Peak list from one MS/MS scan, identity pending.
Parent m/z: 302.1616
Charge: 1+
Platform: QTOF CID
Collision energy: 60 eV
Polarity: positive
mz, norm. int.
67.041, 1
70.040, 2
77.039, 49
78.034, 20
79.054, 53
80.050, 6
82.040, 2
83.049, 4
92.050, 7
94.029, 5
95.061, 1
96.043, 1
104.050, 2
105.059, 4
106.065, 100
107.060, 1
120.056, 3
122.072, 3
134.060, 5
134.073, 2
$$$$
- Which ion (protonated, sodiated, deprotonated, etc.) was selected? [M+H]+
- Neutral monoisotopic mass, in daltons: 301.1539
- The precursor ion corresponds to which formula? C15H20N5O2+
- Any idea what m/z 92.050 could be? C6H6N+
- Composition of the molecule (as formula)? C15H19N5O2
- Determine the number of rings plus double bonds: 9
- List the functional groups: amide
- Deduced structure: c1cc(C(=O)NCC2CCOC2c2ncn[nH]2)n(C2CC2)c1
